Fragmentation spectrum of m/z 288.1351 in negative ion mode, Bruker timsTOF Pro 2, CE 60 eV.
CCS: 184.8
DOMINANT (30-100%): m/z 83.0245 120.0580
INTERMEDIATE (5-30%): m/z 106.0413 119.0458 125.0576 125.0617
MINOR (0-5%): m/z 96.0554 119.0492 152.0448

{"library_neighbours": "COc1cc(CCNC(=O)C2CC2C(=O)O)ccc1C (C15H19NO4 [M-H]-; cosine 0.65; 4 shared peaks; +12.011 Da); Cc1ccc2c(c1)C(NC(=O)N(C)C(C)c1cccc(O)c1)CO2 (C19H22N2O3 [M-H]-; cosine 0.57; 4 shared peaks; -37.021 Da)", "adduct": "[M-H]-", "candidate_formulas": "C15H19N3O3 (-0.9 ppm), C12H23ClF3NO (+1.2 ppm), C11H15N9O (+8.4 ppm), C9H21F2N3O5 (-8.8 ppm); 20 CHNOPSFCl formulas within 10 ppm", "formula": "C15H19N3O3", "rdbe": "8", "smiles": "CCc1ccc(C(=O)Nc2c(C)nn(C)c2OC)c(O)c1", "name": "4-ethyl-2-hydroxy-N-(5-methoxy-1,3-dimethyl-1H-pyrazol-4-yl)benzamide"}
